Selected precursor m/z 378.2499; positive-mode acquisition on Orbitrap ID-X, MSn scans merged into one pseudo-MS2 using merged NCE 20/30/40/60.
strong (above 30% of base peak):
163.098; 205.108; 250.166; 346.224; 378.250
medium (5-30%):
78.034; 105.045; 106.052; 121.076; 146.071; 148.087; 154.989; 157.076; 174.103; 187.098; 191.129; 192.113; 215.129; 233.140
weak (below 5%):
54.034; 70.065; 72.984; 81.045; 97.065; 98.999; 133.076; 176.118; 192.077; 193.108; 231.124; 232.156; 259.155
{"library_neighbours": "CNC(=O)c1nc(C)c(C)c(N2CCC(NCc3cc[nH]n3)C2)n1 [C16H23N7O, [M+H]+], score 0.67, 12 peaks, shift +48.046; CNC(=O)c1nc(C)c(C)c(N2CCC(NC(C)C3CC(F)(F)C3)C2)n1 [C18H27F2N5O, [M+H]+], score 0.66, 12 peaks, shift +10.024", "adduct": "[M+H]+", "candidate_formulas": "C19H31N5O3 (-0.2 ppm), C19H34ClF2N3 (+4.5 ppm), C17H36N3O4P (-4.6 ppm); 10 CHNOPSFCl formulas within 5 ppm", "formula": "C19H31N5O3", "fragments": "346.224 C18H28N5O2+, 250.166 C12H20N5O+, 205.108 C10H13N4O+, 163.098 C8H11N4+, 148.087 C8H10N3+", "groups": "amide; methoxy; secondary amine; pyrrolidine; pyrimidine", "name": "4-[(3R)-3-{[(4-methoxyoxan-4-yl)methyl]amino}pyrrolidin-1-yl]-N,5,6-trimethylpyrimidine-2-carboxamide", "smiles": "CNC(=O)c1nc(C)c(C)c(N2CCC(NCC3(OC)CCOCC3)C2)n1"}
